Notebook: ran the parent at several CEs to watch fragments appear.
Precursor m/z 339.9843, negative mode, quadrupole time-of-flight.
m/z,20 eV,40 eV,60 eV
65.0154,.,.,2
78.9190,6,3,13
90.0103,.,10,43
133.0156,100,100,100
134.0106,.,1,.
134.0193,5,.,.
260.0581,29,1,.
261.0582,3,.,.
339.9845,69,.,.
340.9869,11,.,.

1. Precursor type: [M-H]-
2. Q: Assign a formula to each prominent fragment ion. 260.0581 C14H6N5O-, 133.0156 C5HN4O-, 90.0103 C4N3-, 78.9190 Br-
3. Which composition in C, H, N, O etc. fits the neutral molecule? C14H8BrN5O
4. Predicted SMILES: N#Cc1cn[nH]c1NC(=O)c1nc2ccccc2cc1Br
